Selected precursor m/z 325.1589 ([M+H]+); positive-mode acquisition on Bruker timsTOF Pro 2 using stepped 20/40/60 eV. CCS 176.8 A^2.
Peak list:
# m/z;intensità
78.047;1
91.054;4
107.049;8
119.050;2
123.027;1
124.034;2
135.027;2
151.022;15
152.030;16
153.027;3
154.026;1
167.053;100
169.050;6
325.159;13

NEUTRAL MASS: 324.1508
FRAGMENTS: 167.053 C9H11OS+, 152.030 C8H8OS+, 151.022 C8H7OS+, 107.049 C7H7O+, 91.054 C7H7+
FORMULA: C16H24N2O3S
RDBE: 6
SMILES: c1(SC)ccc(CN(C)C(=O)NCC2CCCO2)cc1OC
NAME: 1-{[3-methoxy-4-(methylsulfanyl)phenyl]methyl}-1-methyl-3-[(oxolan-2-yl)methyl]urea
